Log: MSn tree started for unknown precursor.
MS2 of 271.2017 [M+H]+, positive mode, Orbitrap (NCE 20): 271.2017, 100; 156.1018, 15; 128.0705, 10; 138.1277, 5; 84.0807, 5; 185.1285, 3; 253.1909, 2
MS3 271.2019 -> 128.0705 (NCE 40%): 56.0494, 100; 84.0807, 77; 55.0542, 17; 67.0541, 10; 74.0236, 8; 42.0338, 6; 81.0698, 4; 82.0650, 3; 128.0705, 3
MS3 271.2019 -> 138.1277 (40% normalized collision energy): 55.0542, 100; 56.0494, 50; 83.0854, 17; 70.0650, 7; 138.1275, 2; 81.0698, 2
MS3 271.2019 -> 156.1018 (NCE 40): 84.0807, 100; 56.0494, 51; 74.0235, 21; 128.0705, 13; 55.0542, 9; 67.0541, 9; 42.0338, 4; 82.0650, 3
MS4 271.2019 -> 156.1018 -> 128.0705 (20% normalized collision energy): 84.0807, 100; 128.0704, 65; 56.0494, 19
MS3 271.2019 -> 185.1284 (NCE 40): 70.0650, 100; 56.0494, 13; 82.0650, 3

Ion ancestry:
C14H27N2O3+ -(C8H17NO)-> C6H10NO2+
C14H27N2O3+ -(C5H11NO3)-> C9H16N+
C14H27N2O3+ -(C6H13NO)-> C8H14NO2+ -(C2H4)-> C6H10NO2+
C14H27N2O3+ -(C5H10O)-> C9H17N2O2+
1. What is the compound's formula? C14H26N2O3
2. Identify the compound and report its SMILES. CCOC(=O)N1CCC(NCC2CCCC2O)CC1
